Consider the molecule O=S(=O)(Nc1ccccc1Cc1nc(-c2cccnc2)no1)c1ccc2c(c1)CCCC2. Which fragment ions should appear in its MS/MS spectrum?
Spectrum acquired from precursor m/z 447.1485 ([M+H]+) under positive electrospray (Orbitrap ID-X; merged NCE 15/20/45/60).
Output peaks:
79.041:12 91.054:22 105.045:19 106.052:7 116.062:4 129.070:5 131.085:6 147.055:4 149.096:8 159.092:20 195.047:18 207.079:11 208.087:7 235.074:11 252.100:6 447.148:100
